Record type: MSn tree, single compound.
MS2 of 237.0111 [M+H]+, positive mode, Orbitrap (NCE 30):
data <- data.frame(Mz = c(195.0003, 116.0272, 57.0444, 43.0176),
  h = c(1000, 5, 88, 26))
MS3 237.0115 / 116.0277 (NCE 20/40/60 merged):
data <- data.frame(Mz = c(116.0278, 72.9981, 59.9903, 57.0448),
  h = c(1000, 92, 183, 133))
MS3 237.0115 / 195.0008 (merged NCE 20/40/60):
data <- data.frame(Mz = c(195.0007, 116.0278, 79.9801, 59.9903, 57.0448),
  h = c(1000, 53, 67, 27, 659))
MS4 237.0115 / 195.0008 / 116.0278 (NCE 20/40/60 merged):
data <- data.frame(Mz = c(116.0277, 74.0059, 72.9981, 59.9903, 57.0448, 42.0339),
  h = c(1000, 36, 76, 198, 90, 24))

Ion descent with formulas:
C5H9N4O3S2+, minus C2H3NO3S gives C3H6N3S+
C5H9N4O3S2+, minus C2H2O gives C3H7N4O2S2+, minus HNO2S gives C3H6N3S+
Neutral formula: C5H8N4O3S2. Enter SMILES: CC(=O)N=c1sc(S(N)(=O)=O)nn1C. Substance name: methazolamide.
